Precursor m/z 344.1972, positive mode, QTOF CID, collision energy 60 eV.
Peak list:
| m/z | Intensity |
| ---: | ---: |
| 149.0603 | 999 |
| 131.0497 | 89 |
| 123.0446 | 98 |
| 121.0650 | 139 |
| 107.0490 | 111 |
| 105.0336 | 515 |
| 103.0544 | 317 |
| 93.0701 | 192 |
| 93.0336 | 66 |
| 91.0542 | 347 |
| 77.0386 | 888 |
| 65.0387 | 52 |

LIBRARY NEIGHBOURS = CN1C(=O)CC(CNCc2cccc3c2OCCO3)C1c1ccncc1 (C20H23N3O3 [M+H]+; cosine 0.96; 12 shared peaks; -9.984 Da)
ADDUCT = [M+H]+
NEUTRAL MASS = 343.1896
FORMULA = C19H25N3O3
GROUPS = amide; benzene ring; pyrazole
SMILES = CCN(Cc1cccc2c1OCCO2)C(=O)c1cc(C(C)C)n(C)n1
